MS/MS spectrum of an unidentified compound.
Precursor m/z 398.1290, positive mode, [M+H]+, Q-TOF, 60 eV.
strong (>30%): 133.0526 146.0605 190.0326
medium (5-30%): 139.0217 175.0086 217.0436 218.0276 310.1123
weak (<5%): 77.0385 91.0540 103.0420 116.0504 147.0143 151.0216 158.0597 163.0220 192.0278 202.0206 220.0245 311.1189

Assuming [M+H]+, what neutral mass results? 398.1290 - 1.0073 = 397.1217 Da.
Even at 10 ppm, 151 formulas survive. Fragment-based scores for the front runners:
C14H14F3N9O2 -1.3 ppm, 100%
C17H24N3O4PS -2.0 ppm, 100%
C19H19N5O3S +2.2 ppm, 100%
Tied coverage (C19H19N5O3S / C14H14F3N9O2). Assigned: C19H19N5O3S | +2.2 ppm | RDBE 13
Sub-formulas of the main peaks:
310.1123 C16H16N5S+, loss of C3H4O3
218.0276 C11H8NO2S+, loss of C8H12N4O
217.0436 C11H9N2OS+, loss of C8H11N3O2
190.0326 C10H8NOS+, loss of C9H12N4O2
Substructures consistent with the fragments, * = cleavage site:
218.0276 *C(=O)c1csc(-c2ccc(OC)cc2)n1
190.0326 *c1csc(-c2ccc(OC)cc2)n1
On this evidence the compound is 4-[2-(4-methoxyphenyl)-1,3-thiazole-4-carbonyl]-1-(1-methyl-1H-pyrazol-4-yl)piperazin-2-one (C19H19N5O3S), SMILES COc1ccc(-c2nc(C(=O)N3CCN(c4cnn(C)c4)C(=O)C3)cs2)cc1.
